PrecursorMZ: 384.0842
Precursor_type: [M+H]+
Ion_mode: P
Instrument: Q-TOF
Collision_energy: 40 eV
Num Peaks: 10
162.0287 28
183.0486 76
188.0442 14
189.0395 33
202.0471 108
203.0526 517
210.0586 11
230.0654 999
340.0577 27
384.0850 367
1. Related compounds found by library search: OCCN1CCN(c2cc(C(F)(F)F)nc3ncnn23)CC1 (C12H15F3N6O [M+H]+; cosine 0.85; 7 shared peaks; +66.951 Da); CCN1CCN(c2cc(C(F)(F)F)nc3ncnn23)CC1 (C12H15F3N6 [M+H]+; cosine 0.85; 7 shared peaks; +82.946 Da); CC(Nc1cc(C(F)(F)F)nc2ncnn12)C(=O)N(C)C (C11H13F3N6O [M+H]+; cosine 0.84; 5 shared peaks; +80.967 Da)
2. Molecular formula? C16H13ClF3N5O
3. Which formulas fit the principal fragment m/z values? 230.0654 C8H7F3N5+
4. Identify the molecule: 2-(3-chlorophenyl)-4-[5-(trifluoromethyl)-[1,2,4]triazolo[1,5-a]pyrimidin-7-yl]morpholine
5. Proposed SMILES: FC(F)(F)c1cc(N2CCOC(c3cccc(Cl)c3)C2)n2ncnc2n1
